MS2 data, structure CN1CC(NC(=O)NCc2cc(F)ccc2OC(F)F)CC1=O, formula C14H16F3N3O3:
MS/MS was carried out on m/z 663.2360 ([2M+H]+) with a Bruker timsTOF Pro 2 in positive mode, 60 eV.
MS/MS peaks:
98.0606	100	C5H8NO+
99.0578	3
115.0862	15	C5H11N2O+
125.0411	17
152.0520	11
172.0588	3
